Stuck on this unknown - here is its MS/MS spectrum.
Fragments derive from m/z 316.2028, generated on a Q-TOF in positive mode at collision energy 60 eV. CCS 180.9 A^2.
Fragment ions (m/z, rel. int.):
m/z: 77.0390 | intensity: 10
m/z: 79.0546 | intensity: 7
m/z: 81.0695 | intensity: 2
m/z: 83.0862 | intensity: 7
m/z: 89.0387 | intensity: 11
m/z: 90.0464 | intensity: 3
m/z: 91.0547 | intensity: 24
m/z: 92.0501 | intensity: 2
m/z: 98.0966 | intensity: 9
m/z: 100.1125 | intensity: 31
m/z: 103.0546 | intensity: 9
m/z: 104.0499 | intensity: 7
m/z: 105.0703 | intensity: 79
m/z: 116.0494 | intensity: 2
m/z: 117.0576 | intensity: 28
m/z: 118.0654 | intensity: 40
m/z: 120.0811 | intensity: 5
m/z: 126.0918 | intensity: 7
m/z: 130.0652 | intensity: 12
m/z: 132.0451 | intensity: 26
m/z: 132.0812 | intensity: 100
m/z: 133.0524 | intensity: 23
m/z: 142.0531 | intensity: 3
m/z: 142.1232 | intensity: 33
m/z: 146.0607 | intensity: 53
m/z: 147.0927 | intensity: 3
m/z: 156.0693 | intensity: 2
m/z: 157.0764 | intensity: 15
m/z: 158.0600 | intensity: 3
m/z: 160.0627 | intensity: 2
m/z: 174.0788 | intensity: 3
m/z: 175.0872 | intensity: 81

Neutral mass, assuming [M+H]+: 316.2028 - 1.0073 = 315.1955 Da.
Note: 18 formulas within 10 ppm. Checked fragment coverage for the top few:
C11H25N9S +0.5 ppm, 58%
C18H25N3O2 +2.7 ppm, 99%
C11H22FN9O +7.6 ppm, 69%
C13H23F2N7 -8.8 ppm, 59%
Result: C18H25N3O2 explains the most MS/MS signal at +2.7 ppm, RDBE 8.
Fragment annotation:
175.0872 C10H11N2O+, loss of C8H15NO
146.0607 C9H8NO+, loss of C9H18N2O
142.1232 C8H16NO+, loss of C10H10N2O
132.0812 C9H10N+, loss of C9H16N2O2
118.0654 C8H8N+, loss of C10H18N2O2
117.0576 C8H7N+, loss of C10H19N2O2
100.1125 C6H14N+, loss of C12H12N2O2
Matched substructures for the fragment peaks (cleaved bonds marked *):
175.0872 *C(C)Nc1ccc2c(c1)C(=O)NC2
142.1232 *CC(=O)N1CCCCCC1
100.1125 *N1CCCCCC1
Correct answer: N(c1ccc2c(c1)C(=O)NC2)C(C)CC(=O)N1CCCCCC1 with formula C18H25N3O2
